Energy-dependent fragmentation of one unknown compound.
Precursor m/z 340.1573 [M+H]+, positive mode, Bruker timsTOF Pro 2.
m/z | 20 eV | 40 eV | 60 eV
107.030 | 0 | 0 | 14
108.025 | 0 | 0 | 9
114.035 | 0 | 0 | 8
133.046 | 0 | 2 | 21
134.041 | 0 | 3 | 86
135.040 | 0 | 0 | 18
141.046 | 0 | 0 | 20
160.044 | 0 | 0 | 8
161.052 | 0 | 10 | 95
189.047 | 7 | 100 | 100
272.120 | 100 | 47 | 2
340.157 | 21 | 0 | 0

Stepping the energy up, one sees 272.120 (C15H15FN3O+) lose its lead to 189.047 (C10H6FN2O+).
1. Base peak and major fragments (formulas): 272.120 C15H15FN3O+; 189.047 C10H6FN2O+; 161.052 C9H6FN2+; 134.041 C8H5FN+; 107.030 C7H4F+
2. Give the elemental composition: C18H18FN5O
3. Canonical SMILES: O=C(c1ccc(-n2cccn2)c(F)c1)N1CCCC1Cn1cccn1
